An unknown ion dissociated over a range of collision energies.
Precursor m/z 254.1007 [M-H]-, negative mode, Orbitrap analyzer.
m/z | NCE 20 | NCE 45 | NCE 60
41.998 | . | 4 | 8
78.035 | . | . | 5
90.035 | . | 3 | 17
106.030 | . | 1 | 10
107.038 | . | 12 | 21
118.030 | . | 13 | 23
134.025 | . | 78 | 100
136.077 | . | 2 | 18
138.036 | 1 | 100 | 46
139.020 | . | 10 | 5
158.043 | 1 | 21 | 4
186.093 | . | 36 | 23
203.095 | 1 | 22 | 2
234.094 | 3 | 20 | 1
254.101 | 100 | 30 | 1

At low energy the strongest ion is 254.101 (C13H14F2NO2-), but at high energy 134.025 (C7H4NO2-) outgrows it.
FRAGMENTS: 234.094 C13H13FNO2-; 203.095 C12H13NO2-; 186.093 C12H12NO-; 158.043 C7H6F2NO-; 138.036 C7H5FNO-; 136.077 C8H10NO-; 134.025 C7H4NO2-; 118.030 C7H4NO-
FORMULA: C13H15F2NO2
SMILES: O=C(Nc1ccc(OC(F)F)cc1)C1CCCC1
